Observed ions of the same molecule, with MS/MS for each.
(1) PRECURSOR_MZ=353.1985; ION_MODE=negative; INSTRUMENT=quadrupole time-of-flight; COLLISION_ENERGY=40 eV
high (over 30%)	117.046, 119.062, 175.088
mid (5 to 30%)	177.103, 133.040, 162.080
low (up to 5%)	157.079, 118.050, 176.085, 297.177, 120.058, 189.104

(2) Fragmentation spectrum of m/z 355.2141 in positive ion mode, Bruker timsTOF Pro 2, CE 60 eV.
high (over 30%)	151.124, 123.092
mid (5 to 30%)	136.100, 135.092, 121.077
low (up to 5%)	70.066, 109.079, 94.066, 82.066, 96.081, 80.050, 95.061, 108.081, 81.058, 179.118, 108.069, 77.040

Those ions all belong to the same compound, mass 354.2058 from 353.1985 as [M-H]-; 354.2068 from 355.2141 as [M+H]+.
formula: C20H26N4O2
fragments: from the [M+H]+ precursor, 151.124 C9H15N2+, 136.100 C8H12N2+, 135.092 C8H11N2+, 123.092 C7H11N2+, 121.077 C7H9N2+
smiles: C1C(C)C(=O)Nc2ccccc2N1C(=O)Cc1c(CC)nn(C)c1CC
name: 5-[2-(3,5-diethyl-1-methyl-1H-pyrazol-4-yl)acetyl]-3-methyl-2,3,4,5-tetrahydro-1H-1,5-benzodiazepin-2-one
